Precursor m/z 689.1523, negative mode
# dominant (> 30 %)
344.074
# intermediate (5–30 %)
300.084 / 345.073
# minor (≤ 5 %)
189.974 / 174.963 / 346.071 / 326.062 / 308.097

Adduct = [2M-H]-
Formula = C15H20ClNO4S
Rdbe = 6
Smiles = N1(S(=O)(=O)c2ccc(Cl)cc2)CCCCC1CCCC(=O)O
Instrument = Bruker timsTOF Pro 2
Collision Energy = 20/40/60 eV combined
Ccs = 243.3
